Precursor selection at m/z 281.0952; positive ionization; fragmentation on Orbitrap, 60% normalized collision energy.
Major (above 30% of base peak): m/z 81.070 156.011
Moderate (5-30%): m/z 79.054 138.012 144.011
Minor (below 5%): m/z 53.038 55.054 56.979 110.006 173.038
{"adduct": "[M+H]+", "formula": "C13H16N2O3S", "smiles": "O=C(O)c1csc(CCNC(=O)C2CC=CCC2)n1"}
